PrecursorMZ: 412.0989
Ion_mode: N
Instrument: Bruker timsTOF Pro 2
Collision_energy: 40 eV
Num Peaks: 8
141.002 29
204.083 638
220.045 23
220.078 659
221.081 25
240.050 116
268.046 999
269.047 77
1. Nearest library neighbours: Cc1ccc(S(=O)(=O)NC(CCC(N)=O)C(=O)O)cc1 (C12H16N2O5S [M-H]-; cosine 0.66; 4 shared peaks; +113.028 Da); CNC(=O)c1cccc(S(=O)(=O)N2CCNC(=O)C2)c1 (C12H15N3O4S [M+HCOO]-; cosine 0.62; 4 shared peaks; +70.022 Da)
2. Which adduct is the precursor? [M+HCOO]-
3. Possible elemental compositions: C16H18FN3O4S (+1.3 ppm), C11H24F2NO6PS (-6.3 ppm), C10H23ClFN3O6S (+7.3 ppm); 115 CHNOPSFCl formulas within 10 ppm
4. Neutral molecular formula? C16H18FN3O4S
5. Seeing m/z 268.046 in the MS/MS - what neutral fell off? C5H8N2O3
6. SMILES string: O=S(=O)(c1ccc(C(=O)N2CCC=C(F)C2)cc1)N1CCNC(=O)C1
